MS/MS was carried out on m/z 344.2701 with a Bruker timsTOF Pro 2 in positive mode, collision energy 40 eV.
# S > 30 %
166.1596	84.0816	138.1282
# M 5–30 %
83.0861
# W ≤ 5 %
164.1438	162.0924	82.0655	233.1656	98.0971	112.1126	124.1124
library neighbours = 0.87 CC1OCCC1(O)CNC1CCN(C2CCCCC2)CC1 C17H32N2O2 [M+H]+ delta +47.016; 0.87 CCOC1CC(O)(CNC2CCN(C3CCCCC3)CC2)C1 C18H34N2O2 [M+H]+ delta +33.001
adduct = [M+H]+
formula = C21H33N3O
fragments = 166.1596 C11H20N+, 164.1438 C11H18N+, 138.1282 C9H16N+, 84.0816 C5H10N+, 83.0861 C6H11+
diagnostic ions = 84.0816 = tetrahydropyridinium (piperidine type)
smiles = c1cc(C2OCCCC2NC2CCN(C3CCCCC3)CC2)ccn1
